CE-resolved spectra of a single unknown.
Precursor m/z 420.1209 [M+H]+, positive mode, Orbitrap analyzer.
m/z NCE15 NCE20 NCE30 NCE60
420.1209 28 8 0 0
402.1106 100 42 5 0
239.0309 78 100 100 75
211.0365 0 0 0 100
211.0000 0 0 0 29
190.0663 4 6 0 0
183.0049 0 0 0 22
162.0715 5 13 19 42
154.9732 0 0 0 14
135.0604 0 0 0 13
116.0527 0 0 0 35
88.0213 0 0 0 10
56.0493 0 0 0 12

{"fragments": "402.1106 C20H21FN3OS2+; 239.0309 C10H11N2OS2+; 183.0049 C7H7N2S2+; 162.0715 C10H9FN+; 154.9732 C5H3N2S2+; 135.0604 C9H8F+; 56.0493 C3H6N+", "formula": "C20H22FN3O2S2", "smiles": "CCN(CC)c1nc2sc(C(=O)N3CCC(O)(c4ccc(F)cc4)C3)cc2s1"}
